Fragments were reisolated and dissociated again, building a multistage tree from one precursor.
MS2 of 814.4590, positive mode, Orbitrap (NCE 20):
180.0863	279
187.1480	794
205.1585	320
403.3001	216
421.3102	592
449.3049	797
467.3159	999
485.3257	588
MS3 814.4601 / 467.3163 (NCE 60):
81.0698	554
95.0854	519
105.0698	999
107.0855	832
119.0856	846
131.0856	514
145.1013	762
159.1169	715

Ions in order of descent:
C41H68NO15+, minus C11H25NO11 gives C30H43O4+
Which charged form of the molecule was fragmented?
[M+NH4]+
Which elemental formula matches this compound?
C41H64O15
Structure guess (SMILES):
C12CC=C3C4CC(C)(C=O)CCC4(C(=O)OC4OC(CO)C(O)C(O)C4O)CCC3(C)C1(C)CCC1C(C)(CO)C(OC3OCC(O)C(O)C3O)C(O)CC12C
